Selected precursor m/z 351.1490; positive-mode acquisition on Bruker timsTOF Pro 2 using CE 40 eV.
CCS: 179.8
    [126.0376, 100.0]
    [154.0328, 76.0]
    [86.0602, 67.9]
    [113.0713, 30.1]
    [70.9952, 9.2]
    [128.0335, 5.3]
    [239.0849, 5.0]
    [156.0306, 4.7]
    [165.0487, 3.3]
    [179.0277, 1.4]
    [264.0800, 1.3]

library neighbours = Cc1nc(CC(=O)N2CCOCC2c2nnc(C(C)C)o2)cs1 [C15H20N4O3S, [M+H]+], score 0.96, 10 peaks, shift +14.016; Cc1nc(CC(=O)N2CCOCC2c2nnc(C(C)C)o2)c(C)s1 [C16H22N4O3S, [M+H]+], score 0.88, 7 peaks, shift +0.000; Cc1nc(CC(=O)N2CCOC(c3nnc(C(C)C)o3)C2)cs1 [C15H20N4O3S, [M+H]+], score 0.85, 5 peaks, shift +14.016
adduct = [M+H]+
neutral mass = 350.1413
formula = C16H22N4O3S
precursor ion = C16H23N4O3S+
fragments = 239.0849 C11H15N2O2S+, 165.0487 C8H9N2S+, 154.0328 C7H8NOS+, 126.0376 C6H8NS+, 113.0713 C5H9N2O+, 86.0602 C4H8NO+
groups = amide, morpholine, thiazole
smiles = C(=O)(Cc1csc(CC)n1)N1CCOCC1c1nnc(C(C)C)o1
